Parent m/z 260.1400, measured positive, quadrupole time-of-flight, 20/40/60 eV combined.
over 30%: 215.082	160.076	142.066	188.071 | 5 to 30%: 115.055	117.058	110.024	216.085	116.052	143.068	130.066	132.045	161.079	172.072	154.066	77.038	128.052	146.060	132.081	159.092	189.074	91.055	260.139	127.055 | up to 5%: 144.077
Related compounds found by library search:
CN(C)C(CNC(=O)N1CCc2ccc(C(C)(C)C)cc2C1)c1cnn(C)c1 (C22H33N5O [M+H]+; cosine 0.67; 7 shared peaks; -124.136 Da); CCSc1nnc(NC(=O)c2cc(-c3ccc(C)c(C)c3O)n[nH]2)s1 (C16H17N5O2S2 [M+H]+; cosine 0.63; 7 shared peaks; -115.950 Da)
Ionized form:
[M+H]+
exact_mass_neutral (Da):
259.1321
Neutral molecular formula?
C14H17N3O2
What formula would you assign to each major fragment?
215.082 C12H11N2O2+; 160.076 C10H10NO+; 117.058 C8H7N+; 115.055 C9H7+; 110.024 C5H4NO2+
Deduced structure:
CCNCc1cccc(NC(=O)c2ncoc2C)c1
Compound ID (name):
N-{3-[(ethylamino)methyl]phenyl}-5-methyl-1,3-oxazole-4-carboxamide
